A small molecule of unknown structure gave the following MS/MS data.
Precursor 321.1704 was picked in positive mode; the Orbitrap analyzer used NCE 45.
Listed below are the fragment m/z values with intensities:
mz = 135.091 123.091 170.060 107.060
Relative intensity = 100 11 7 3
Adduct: [M+H]+
Formula: C19H20N4O
Smiles: O=C(NCc1cnn2c1CCCC2)c1ccc(-n2cccc2)cc1
